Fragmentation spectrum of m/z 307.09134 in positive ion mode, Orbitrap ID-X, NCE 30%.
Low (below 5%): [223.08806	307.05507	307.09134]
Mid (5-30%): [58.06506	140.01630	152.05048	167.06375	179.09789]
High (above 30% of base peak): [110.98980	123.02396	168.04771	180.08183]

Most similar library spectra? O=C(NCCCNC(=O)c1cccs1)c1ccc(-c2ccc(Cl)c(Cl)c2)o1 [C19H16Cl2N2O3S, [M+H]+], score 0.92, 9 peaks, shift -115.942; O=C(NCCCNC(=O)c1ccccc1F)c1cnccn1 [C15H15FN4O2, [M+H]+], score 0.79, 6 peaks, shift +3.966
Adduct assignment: [M+H]+
Monoisotopic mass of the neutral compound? 306.0838
From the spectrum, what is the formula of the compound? C15H15FN2O2S
Degrees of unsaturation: 9
Which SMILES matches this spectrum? O=C(NCCCNC(=O)c1ccccc1F)c1cccs1
Name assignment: N-(3-{[(2-fluorophenyl)carbonyl]amino}propyl)thiophene-2-carboxamide
